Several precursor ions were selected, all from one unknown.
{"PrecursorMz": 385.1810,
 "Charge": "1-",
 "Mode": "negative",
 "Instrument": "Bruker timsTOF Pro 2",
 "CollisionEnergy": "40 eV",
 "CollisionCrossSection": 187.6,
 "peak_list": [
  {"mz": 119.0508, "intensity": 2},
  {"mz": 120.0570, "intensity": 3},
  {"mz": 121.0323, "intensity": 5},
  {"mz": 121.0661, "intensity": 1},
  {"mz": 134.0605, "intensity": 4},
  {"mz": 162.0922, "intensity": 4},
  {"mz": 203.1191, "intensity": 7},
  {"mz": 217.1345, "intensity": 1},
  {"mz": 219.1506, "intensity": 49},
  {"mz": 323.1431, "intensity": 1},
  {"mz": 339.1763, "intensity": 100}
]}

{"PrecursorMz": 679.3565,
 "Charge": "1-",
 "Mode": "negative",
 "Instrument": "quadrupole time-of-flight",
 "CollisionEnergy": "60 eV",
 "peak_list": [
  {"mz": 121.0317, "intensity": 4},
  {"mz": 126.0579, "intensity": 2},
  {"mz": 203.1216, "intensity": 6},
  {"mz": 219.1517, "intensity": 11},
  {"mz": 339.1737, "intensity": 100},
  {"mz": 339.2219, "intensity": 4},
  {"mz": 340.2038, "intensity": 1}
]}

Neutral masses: 340.1828 from 385.1810 as [M+HCOO]-, 340.1819 from 679.3565 as [2M-H]-.
Give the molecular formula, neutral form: C17H28N2O3S. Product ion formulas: from the [2M-H]- precursor, 339.1737 C17H27N2O3S-; 219.1517 C13H19N2O-; 203.1216 C9H19N2OS-; 121.0317 C4H9O2S-. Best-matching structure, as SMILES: CC(C)CS(=O)(=O)N1CCC(NC(C)c2cccc(O)c2)CC1.
